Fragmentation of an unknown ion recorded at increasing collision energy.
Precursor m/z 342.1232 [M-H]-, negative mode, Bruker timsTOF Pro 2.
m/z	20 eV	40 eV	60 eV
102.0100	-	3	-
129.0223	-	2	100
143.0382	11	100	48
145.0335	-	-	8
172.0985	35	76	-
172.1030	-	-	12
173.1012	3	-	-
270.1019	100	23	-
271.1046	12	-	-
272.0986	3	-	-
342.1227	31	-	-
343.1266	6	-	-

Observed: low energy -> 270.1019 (C12H17ClN3O2-) base peak; high energy -> 129.0223 (C5H6ClN2-) base peak.
- Which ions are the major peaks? 270.1019 C12H17ClN3O2-, 172.0985 C8H14NO3-, 143.0382 C6H8ClN2-, 129.0223 C5H6ClN2-
- Proposed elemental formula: C15H22ClN3O4
- Any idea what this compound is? 3-[2-(4-chloro-3,5-dimethyl-1H-pyrazol-1-yl)-N-[(oxolan-2-yl)methyl]acetamido]propanoic acid
- Any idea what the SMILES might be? Cc1nn(CC(=O)N(CCC(=O)O)CC2CCCO2)c(C)c1Cl
